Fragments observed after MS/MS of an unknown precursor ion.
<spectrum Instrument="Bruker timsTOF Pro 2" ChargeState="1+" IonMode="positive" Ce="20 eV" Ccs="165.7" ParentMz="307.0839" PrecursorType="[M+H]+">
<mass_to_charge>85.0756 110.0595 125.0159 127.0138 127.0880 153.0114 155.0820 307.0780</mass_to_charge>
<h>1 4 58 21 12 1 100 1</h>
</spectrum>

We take [M+H]+, so the intact neutral weighs 307.0839 - 1.0073 = 306.0766 Da.
The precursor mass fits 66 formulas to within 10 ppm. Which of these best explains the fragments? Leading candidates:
C13H11FN4O4 +0.6 ppm, 100%
C14H15N2O4P -1.0 ppm, 100%
C15H15ClN2O3 -1.6 ppm, 100%
C10H12F2N4O5 -3.1 ppm, 100%
Product-ion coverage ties C15H15ClN2O3 with C13H11FN4O4; formula assigned as C15H15ClN2O3 (-1.6 ppm, RDBE 9).
Key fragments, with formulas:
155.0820 C7H11N2O2+, loss of C8H5ClO
127.0880 C6H11N2O+, loss of C9H5ClO2
125.0159 C7H6Cl+, loss of C8H10N2O3; chlorobenzyl
110.0595 C6H8NO+, loss of C9H8ClNO2
Explained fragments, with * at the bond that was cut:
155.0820 *N(C1CC1)C1CC(=O)NC1=O
125.0159 *Cc1ccccc1Cl
The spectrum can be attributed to 2-(2-chlorophenyl)-N-cyclopropyl-N-(2,5-dioxopyrrolidin-3-yl)acetamide, C15H15ClN2O3, O=C1CC(N(C(=O)Cc2ccccc2Cl)C2CC2)C(=O)N1.
